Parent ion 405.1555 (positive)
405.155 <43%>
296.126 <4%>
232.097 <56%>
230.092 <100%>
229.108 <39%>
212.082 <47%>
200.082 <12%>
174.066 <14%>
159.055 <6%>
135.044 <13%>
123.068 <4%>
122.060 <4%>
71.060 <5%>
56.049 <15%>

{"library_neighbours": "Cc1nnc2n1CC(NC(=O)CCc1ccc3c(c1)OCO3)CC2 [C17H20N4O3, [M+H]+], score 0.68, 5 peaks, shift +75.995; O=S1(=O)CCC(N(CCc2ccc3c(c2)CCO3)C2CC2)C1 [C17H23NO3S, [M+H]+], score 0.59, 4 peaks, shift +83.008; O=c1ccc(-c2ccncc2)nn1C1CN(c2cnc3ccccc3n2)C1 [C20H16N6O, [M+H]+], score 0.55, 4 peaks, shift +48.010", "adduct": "[M+H]+", "formula": "C22H20N4O4", "precursor_ion": "C22H21N4O4+", "smiles": "O=C(CC1COc2ccccc2O1)N1CC(n2nc(-c3ccncc3)ccc2=O)C1", "instrument": "Orbitrap ID-X", "collision_energy": "NCE 30"}
